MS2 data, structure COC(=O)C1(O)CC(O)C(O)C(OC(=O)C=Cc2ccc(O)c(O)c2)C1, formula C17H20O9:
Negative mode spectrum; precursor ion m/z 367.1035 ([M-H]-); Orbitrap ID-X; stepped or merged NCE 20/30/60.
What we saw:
mz: 161.0238 | relInt: 100.0 | ion: C9H5O3-
mz: 367.1023 | relInt: 53.2 | ion: C17H19O9-
mz: 133.0295 | relInt: 31.9 | ion: C8H5O2-
mz: 85.0293 | relInt: 16.2 | ion: C4H5O2-
mz: 135.0447 | relInt: 5.4 | ion: C8H7O2-
mz: 93.0344 | relInt: 2.5 | ion: C6H5O-
mz: 127.0399 | relInt: 2.4 | ion: C6H7O3-
mz: 173.0448 | relInt: 2.2 | ion: C7H9O5-
